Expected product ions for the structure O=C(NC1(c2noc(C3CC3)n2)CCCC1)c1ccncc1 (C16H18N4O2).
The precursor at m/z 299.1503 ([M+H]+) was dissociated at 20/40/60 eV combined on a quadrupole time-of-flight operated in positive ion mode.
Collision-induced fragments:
tall, > 30 % at m/z 161.1085 [C10H13N2+] 189.1030 [C11H13N2O+] 299.1513 [C16H19N4O2+].
medium, 5–30 % at m/z 79.0428 [C5H5N+] 80.0505 [C5H6N+] 93.0583 [C6H7N+] 123.0563 [C6H7N2O+] 144.0816.
short, ≤ 5 % at m/z 95.0614 [C5H7N2+] 118.0657.
